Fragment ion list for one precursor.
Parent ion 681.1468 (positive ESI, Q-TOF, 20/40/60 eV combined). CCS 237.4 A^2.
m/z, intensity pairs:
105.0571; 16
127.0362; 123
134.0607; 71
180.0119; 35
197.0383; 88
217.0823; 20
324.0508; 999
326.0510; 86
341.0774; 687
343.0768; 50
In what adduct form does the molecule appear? [2M+H]+. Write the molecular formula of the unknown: C15H14F2N2O3S. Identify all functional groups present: amide, sulfonamide, benzene ring, aryl fluoride. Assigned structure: NC(=O)c1cccc(CNS(=O)(=O)Cc2c(F)cccc2F)c1. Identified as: 3-{[(2,6-difluorophenyl)methanesulfonamido]methyl}benzamide.
